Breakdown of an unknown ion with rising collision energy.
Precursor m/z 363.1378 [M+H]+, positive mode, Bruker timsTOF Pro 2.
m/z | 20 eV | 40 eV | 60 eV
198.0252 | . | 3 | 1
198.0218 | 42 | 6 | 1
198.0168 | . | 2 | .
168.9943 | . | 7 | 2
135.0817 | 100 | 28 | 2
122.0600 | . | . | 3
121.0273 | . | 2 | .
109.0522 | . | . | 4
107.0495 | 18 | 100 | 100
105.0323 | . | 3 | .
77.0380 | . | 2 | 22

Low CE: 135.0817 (C9H11O+) most intense. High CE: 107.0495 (C7H7O+) most intense.
1. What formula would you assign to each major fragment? 198.0218 C8H8NO3S+; 135.0817 C9H11O+; 107.0495 C7H7O+; 77.0380 C6H5+
2. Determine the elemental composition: C18H22N2O4S
3. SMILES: CCOc1ccc(CN(C)C(=O)c2cccc(S(=O)(=O)NC)c2)cc1
